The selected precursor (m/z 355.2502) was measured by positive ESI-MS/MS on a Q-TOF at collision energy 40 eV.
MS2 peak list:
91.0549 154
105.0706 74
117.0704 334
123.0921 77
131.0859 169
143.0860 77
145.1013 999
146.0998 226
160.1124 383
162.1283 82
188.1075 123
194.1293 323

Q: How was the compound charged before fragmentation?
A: [M+H]+
Q: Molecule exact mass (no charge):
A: 354.2420
Q: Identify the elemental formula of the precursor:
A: C21H31N4O+
Q: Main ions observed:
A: 194.1293 C10H16N3O+; 188.1075 C12H14NO+; 162.1283 C11H16N+; 160.1124 C11H14N+; 145.1013 C11H13+; 131.0859 C10H11+; 117.0704 C9H9+; 91.0549 C7H7+
Q: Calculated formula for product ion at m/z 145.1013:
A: C11H13+
Q: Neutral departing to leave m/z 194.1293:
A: C11H15N
Q: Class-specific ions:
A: 91.0549 = benzyl/tropylium
Q: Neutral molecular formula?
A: C21H30N4O
Q: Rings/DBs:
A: 9
Q: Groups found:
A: urea, benzene ring, pyrrolidine, pyrazole
Q: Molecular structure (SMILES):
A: Cc1nn(C)c(C)c1CCCNC(=O)N1CCC(c2ccccc2)C1C
